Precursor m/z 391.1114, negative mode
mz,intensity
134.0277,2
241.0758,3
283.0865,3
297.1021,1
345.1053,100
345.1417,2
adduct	[M+HCOO]-
formula	C13H22N4O3S2
fragments	345.1053 C13H21N4O3S2-
name	N-(cyclopropylmethyl)-6-{[2-hydroxy-2-methyl-3-(methylsulfanyl)propyl]amino}pyridazine-3-sulfonamide
smiles	CSCC(C)(O)CNc1ccc(S(=O)(=O)NCC2CC2)nn1
instrument	Orbitrap ID-X
collision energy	NCE 20%
